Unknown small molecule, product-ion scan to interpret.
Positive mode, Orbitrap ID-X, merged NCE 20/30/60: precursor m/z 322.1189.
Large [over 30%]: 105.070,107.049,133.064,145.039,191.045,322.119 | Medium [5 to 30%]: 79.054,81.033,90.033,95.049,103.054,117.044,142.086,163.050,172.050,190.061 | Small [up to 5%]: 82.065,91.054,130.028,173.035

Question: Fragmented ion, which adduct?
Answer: [M+H]+
Question: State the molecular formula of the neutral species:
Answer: C18H15N3O3
Question: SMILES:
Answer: O=C(NC1COc2ccccc2C1)c1n[nH]c(=O)c2ccccc12
